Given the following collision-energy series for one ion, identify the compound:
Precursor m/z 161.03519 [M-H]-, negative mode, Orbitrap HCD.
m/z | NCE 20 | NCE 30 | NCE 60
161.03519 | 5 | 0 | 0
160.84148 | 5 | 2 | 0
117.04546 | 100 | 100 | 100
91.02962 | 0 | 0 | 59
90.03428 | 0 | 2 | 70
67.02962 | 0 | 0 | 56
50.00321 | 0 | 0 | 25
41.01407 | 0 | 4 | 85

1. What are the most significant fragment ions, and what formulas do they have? 117.04546 C7H5N2-
2. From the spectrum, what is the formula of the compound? C8H6N2O2
3. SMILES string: O=C(O)c1ccc2cncn2c1
